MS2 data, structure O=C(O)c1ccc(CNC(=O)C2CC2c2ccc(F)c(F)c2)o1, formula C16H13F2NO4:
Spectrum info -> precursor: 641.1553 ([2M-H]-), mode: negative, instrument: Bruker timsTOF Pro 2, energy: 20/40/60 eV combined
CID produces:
<peaks>
96.046;7 = C5H6NO-
127.037;5 = C7H5F2-
153.053;14 = C9H7F2-
179.031;2 = C10H5F2O-
196.058;10 = C10H8F2NO-
320.074;100 = C16H12F2NO4-
641.156;2
</peaks>
Ion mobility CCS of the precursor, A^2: 247.1
